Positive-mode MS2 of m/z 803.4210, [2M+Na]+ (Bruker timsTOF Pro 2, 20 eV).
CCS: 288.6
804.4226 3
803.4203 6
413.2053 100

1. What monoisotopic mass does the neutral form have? 390.2155
2. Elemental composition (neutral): C21H30N2O5
3. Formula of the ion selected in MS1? C42H60N4NaO10+
4. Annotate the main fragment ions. 413.2053 C21H30N2NaO5+
5. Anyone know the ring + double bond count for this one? 8
